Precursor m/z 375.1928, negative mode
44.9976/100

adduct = [M+HCOO]-
candidate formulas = C19H26N2O3 (+0.8 ppm), C14H29F3N2OS (-2.0 ppm), C16H27FN2O4 (-2.7 ppm); 16 CHNOPSFCl formulas within 5 ppm
formula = C19H26N2O3
rdbe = 8
smiles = CC1CC(NC(=O)CCn2c(=O)oc3ccccc32)CC(C)(C)C1
name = 3-(2-oxo-1,3-benzoxazol-3(2H)-yl)-N-(3,3,5-trimethylcyclohexyl)propanamide
instrument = Orbitrap ID-X
collision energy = 60% (normalized)
